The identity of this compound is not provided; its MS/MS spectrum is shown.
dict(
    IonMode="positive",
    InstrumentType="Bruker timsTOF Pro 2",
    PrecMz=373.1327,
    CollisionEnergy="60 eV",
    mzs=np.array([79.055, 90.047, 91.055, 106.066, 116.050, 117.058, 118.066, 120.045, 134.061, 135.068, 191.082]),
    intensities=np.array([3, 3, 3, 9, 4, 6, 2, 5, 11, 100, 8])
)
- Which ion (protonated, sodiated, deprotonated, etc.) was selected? [M+H]+
- Which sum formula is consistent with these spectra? C20H21ClN2O3
- Structural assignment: O=C(c1cc(C2CC2)[nH]c(=O)c1)N1CCC(Oc2ccccc2Cl)CC1
- What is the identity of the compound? 4-[4-(2-chlorophenoxy)piperidine-1-carbonyl]-6-cyclopropyl-1,2-dihydropyridin-2-one
